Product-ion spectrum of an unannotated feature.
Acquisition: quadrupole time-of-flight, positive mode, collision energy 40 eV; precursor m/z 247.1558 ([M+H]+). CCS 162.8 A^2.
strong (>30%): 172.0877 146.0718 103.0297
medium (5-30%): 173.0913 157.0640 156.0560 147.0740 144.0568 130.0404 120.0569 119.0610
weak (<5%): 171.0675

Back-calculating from [M+H]+, 247.1558 - 1.0073 yields a neutral mass of 246.1485 Da.
Formula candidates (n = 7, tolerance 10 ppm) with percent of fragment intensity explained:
C13H18N4O +1.9 ppm, 93%
C10H19FN4O2 -2.8 ppm, 4%
C11H23N2O2P -4.8 ppm, 34%
C12H23ClN2O -5.6 ppm, 32%
C8H18F4N4 +7.2 ppm, 31%
The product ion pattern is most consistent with C13H18N4O (mass error +1.9 ppm, RDBE 7).
Major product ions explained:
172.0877 C10H10N3+, loss of C3H9NO
146.0718 C8H8N3+, loss of C5H11NO
144.0568 C8H6N3+, loss of C5H13NO
119.0610 C7H7N2+, loss of C6H12N2O
103.0297 C6H3N2+, loss of C7H16N2O
Identification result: 6-[4-(2-methoxyethyl)piperazin-1-yl]pyridine-3-carbonitrile (C13H18N4O) with SMILES N1(CCOC)CCN(c2ccc(C#N)cn2)CC1.
